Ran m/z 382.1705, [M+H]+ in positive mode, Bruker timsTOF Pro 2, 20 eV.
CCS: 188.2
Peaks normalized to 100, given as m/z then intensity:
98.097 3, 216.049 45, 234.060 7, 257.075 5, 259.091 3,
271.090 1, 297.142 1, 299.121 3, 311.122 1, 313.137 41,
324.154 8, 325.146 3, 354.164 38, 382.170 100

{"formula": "C20H23N5OS", "smiles": "Cc1ccc(-c2nc(C(=O)N3CCCC(Cn4ccnn4)C3)cs2)c(C)c1", "name": "1-[2-(2,4-dimethylphenyl)-1,3-thiazole-4-carbonyl]-3-[(1H-1,2,3-triazol-1-yl)methyl]piperidine"}
